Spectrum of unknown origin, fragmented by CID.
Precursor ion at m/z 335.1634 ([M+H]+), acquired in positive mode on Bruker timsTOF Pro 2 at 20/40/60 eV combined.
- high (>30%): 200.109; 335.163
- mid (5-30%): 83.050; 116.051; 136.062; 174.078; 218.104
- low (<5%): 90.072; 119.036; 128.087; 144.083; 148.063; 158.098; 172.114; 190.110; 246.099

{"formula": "C15H19FN6O2", "groups": "amide; aniline nitrogen; imidazole; pyrimidine", "smiles": "Nc1ncnc2c1ncn2CC1CCC(C(=O)N2CC(C)(F)C2)O1"}
